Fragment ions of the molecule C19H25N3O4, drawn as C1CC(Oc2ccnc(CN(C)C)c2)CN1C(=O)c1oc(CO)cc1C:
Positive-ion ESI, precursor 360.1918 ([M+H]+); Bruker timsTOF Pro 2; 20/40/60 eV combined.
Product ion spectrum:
strong (>30%): 139.040 [C7H7O3+] 153.103 [C8H13N2O+] 360.193 [C19H26N3O4+]
medium (5-30%): 83.049 [C5H7O+] 96.045 [C5H6NO+] 208.098 [C11H14NO3+]
weak (<5%): 151.087 [C8H11N2O+] 342.182 [C19H24N3O3+]
